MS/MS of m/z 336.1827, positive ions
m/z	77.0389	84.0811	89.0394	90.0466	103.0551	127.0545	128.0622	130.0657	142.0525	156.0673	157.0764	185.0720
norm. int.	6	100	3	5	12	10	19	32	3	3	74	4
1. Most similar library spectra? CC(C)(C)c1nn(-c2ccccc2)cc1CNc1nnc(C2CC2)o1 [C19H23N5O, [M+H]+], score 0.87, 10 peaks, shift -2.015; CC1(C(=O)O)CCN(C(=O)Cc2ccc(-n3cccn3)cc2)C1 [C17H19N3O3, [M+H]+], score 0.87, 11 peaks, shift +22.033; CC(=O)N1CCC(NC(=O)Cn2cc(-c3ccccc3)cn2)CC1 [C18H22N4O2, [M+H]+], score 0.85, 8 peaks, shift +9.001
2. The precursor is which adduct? [M+H]+
3. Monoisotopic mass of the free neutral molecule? 335.1746
4. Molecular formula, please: C19H21N5O
5. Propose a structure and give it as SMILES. c1cc(-n2cccn2)ccc1CC(=O)N1CCCC(n2cccn2)C1
6. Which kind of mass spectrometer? Bruker timsTOF Pro 2
7. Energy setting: 60 eV
8. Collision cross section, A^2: 176.1
